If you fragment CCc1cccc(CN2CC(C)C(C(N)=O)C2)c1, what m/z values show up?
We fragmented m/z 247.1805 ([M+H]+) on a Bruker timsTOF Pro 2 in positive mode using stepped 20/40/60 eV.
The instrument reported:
peakList = [(77.039, 8), (78.047, 5), (79.055, 2), (82.066, 2), (91.055, 24), (93.071, 2), (103.055, 9), (104.063, 11), (115.055, 4), (117.070, 7), (119.086, 100), (127.087, 6), (230.155, 12), (247.181, 40)]
